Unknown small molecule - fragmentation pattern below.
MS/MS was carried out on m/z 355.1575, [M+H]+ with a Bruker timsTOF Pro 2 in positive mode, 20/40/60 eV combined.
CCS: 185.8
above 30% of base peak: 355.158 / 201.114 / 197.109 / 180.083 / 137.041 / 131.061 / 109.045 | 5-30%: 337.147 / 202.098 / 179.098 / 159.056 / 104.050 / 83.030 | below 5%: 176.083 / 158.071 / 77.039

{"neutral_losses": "H2O (water) to 337.147", "formula": "C19H19FN4O2", "smiles": "Cc1ccc(C(=O)NCCNC(=O)Cc2n[nH]c3ccccc23)cc1F"}
